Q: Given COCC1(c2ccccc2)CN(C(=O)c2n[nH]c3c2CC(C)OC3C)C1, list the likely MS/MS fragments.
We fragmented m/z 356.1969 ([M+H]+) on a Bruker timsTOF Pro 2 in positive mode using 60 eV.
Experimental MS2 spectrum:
Abundant at m/z 135.0559 [C7H7N2O+].
Less abundant at m/z 77.0397 [C6H5+] 91.0554 [C7H7+] 128.0629 [C10H8+] 129.0705 [C10H9+] 179.0822 [C9H11N2O2+].
Low abundance at m/z 67.0193 80.0507 [C5H6N+] 127.0552 [C10H7+].
